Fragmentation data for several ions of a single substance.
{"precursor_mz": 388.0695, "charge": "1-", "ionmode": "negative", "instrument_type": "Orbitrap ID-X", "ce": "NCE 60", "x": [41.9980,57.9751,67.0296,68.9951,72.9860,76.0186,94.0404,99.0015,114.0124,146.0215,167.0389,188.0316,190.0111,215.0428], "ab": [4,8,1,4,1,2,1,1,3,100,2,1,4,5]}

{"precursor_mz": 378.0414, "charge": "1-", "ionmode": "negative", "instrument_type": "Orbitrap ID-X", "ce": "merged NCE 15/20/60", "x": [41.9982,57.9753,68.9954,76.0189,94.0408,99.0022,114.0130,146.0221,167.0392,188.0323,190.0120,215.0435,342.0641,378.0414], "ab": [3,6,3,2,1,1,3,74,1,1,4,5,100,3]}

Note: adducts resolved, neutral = 343.0713 from 388.0695 as [M+HCOO]-; 343.0720 from 378.0414 as [M+Cl]-.
State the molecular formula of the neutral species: C13H12F3N5OS. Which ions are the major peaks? from the [M+Cl]- precursor, 342.0641 C13H11F3N5OS-; 215.0435 C9H6F3N2O-; 146.0221 C6H3F3N-; 41.9982 CNO-. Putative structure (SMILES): Cc1nnc(N2CC(NC(=O)c3ccc(C(F)(F)F)nc3)C2)s1.
